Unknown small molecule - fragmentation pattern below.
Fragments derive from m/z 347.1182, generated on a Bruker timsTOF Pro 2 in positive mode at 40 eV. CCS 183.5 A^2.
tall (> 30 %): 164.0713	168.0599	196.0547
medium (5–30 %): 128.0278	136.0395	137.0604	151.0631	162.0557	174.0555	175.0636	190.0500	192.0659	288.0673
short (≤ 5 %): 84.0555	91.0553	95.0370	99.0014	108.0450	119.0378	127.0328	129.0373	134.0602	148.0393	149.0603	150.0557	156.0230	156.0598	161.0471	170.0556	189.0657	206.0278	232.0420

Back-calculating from [M+H]+, 347.1182 - 1.0073 yields a neutral mass of 346.1109 Da.
Q: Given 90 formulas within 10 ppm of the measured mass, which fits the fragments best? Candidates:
C13H19FN4O4S -0.5 ppm, 98%
C11H13F3N8O2 -1.3 ppm, 97%
C14H23N2O4PS -2.0 ppm, 98%
C16H18N4O3S +2.8 ppm, 100%
In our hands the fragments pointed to C16H18N4O3S: +2.8 ppm, RDBE 10.
Observed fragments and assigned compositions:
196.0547 C8H10N3OS+, loss of C8H9NO2
190.0500 C10H8NO3+, loss of C6H11N3S
168.0599 C7H10N3S+, loss of C9H9NO3
164.0713 C9H10NO2+, loss of C7H9N3OS
162.0557 C9H8NO2+, loss of C7H11N3OS
137.0604 C8H9O2+, loss of C8H10N4OS
128.0278 C4H6N3S+, loss of C12H13NO3
Solution: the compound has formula C16H18N4O3S and SMILES C=CCn1c(C)nnc1SCC(=O)Nc1ccc2c(c1)OCCO2.
